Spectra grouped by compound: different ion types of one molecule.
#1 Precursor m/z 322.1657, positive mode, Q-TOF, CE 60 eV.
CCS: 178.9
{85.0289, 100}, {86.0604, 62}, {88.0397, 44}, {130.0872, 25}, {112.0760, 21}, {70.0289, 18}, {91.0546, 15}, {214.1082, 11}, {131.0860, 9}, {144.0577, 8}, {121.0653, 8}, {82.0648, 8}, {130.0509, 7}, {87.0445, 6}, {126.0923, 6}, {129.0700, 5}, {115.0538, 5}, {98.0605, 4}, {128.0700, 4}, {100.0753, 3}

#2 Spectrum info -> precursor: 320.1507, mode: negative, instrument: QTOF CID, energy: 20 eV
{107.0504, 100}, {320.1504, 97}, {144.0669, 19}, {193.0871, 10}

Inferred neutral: 321.1584 from 322.1657 as [M+H]+, 321.1580 from 320.1507 as [M-H]-
Assigned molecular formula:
C17H23NO5
Can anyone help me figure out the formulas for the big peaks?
from the [M-H]- precursor, 144.0669 C6H10NO3-; 107.0504 C7H7O-
Elucidated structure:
Cc1ccccc1OCCCC(=O)N1CCOC(CC(=O)O)C1
Identity:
2-{4-[4-(2-methylphenoxy)butanoyl]morpholin-2-yl}acetic acid
